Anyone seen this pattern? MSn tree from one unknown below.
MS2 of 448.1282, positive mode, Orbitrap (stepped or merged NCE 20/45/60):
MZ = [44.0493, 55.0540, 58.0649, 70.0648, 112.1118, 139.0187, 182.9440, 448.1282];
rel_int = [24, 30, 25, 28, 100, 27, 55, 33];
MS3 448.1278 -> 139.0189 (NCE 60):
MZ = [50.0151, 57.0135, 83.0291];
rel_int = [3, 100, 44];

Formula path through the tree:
C23H28BrFNO2+ -(C16H24BrN)-> C7H4FO2+
Which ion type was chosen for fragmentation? [M+H]+. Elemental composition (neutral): C23H27BrFNO2. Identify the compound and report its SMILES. C=CCN(C)CCCCCCOc1ccc(C(=O)c2ccc(Br)cc2)c(F)c1. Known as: Ro 48-8071.
